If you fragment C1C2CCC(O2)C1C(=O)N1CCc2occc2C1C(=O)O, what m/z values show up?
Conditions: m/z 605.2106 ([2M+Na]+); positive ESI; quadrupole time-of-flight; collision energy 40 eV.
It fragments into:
148.077 2 C9H10NO+
165.053 17
270.111 2 C14H17NNaO3+
314.100 100 C15H17NNaO5+
Ion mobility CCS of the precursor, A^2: 233.5
